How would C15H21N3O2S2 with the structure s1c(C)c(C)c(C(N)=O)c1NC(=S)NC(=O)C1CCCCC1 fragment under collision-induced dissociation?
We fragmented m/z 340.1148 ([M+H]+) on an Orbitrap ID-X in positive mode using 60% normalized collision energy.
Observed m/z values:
tall (> 30 %):
55.0539 [C4H7+], 83.0851 [C6H11+], 97.0103, 195.9886 [C8H6NOS2+]
medium (5–30 %):
144.0440, 213.0151 [C8H9N2OS2+]
